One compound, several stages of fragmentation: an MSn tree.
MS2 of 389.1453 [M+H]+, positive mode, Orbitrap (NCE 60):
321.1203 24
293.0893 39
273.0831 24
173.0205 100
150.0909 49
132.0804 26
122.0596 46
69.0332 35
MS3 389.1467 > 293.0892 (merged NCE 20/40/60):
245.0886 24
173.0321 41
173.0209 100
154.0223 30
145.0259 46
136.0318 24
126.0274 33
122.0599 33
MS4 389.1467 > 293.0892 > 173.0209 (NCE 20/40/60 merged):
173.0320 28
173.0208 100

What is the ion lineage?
C21H20F3N2O2+ -(C6H8O)-> C15H12F3N2O+ -(C7H8N2)-> C8H4F3O+
Neutral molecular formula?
C21H19F3N2O2
What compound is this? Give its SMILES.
O=C(Nc1ccc2c(c1)N(C(=O)C1CC1)CCC2)c1ccc(C(F)(F)F)cc1
